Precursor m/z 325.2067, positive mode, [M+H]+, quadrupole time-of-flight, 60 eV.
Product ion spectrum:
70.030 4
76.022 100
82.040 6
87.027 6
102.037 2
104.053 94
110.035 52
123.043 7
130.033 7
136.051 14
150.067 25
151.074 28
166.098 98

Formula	C16H28N4OS
Smiles	CC(C)(C)c1cc(NC(=O)N2CCSCC2)n(C(C)(C)C)n1
